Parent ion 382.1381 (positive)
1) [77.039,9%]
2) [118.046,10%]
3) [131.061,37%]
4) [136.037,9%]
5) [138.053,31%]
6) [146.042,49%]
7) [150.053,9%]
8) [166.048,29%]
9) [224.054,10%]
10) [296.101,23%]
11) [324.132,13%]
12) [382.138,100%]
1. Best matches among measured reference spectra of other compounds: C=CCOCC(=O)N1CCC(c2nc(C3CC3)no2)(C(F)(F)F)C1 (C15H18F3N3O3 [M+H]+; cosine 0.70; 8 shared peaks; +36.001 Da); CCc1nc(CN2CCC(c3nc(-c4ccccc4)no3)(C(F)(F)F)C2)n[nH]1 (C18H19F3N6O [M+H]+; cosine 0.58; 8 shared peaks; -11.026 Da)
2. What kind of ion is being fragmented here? [M+H]+
3. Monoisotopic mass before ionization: 381.1300
4. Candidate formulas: C18H18F3N3O3 (+2.1 ppm), C10H22F3N5O5S (+3.8 ppm), C14H25FN3O4PS (+5.5 ppm), C16H18ClF2N7 (+7.3 ppm); 116 CHNOPSFCl formulas within 10 ppm
5. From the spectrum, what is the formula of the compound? C18H18F3N3O3
6. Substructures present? amide; benzene ring; pyrrolidine; trifluoromethyl
7. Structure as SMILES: C=CCOCC(=O)N1CCC(c2nc(-c3ccccc3)no2)(C(F)(F)F)C1
8. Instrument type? Bruker timsTOF Pro 2
9. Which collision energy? 20/40/60 eV combined
10. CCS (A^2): 185.2
